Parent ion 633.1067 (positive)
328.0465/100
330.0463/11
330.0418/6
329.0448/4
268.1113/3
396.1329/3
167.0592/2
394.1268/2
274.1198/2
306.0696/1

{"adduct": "[2M+Na]+", "formula": "C12H11N5O3S", "smiles": "Cc1nc(NS(=O)(=O)c2cnn(-c3ccccc3)c2)no1", "instrument": "Bruker timsTOF Pro 2", "collision_energy": "40 eV", "ccs": "243.0"}
